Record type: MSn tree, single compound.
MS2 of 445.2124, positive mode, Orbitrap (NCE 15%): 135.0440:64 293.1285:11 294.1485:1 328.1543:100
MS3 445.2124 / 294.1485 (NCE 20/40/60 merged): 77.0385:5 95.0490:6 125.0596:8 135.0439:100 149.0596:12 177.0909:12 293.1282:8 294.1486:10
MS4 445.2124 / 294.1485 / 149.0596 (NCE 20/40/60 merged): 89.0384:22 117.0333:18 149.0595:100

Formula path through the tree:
C27H29N2O4+, minus C8H9NO2 gives C19H20NO2+, minus C10H11N gives C9H9O2+
Question: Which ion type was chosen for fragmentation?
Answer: [M+H]+
Question: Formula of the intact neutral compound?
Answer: C27H28N2O4
Question: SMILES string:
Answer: CCOc1ccc(C(CNC(=O)c2ccc(OC)cc2)c2c[nH]c3ccccc23)cc1OC
